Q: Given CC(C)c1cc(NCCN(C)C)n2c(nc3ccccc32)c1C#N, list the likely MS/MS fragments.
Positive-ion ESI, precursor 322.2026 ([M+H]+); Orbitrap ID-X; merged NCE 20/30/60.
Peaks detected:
strong (>30%): 72.081 162.102 277.145 322.203
medium (5-30%): 125.071 261.114 262.122
weak (<5%): 42.034 44.049 70.065 91.054 134.071 147.079 209.095 233.082
